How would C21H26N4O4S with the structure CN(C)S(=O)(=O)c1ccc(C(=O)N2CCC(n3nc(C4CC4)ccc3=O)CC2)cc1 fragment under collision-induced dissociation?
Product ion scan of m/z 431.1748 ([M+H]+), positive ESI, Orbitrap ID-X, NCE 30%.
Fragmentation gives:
82.0650 | 24 <C5H8N+>; 84.0807 | 31 <C5H10N+>; 137.0709 | 392 <C7H9N2O+>; 148.0757 | 59 <C9H10NO+>; 149.0710 | 20 <C8H9N2O+>; 202.1340 | 146 <C12H16N3+>; 212.0377 | 999 <C9H10NO3S+>; 295.1115 | 445 <C14H19N2O3S+>; 348.1014 | 72 <C16H18N3O4S+>; 431.1744 | 164 <C21H27N4O4S+>.
